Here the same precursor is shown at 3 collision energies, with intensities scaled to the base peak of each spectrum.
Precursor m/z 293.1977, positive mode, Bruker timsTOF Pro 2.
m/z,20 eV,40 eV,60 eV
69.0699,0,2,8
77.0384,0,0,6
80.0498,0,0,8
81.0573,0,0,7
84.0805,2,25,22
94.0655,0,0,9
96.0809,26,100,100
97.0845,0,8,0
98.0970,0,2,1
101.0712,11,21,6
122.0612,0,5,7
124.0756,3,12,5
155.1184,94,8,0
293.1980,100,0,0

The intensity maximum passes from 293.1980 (C15H25N4O2+) at low energy to 96.0809 (C6H10N+) at high energy.
What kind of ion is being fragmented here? [M+H]+. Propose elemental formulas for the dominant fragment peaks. 155.1184 C8H15N2O+, 124.0756 C7H10NO+, 101.0712 C4H9N2O+, 96.0809 C6H10N+, 84.0805 C5H10N+. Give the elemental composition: C15H24N4O2. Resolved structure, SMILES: CNC(=O)CN1CCC(NCc2cccc(OC)n2)CC1.
